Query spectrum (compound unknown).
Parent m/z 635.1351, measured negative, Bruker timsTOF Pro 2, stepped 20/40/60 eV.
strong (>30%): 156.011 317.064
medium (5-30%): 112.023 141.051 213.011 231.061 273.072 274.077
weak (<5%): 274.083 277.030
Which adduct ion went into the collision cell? [2M-H]-. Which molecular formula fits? C12H18N2O4S2. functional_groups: carboxylic acid; sulfonamide; thiazole. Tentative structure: Cc1sc(CCNS(=O)(=O)CCC2CC2)nc1C(=O)O.
